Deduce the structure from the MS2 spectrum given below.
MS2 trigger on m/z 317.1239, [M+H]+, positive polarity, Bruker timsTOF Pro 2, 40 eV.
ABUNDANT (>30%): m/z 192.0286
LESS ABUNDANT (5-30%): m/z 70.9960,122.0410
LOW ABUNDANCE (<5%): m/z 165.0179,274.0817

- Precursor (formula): C16H18FN4S+
- What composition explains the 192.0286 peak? C10H7FNS+
- Elemental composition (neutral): C16H17FN4S
- Molecular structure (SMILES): Cc1cnn(CCNCc2csc(-c3ccc(F)cc3)n2)c1
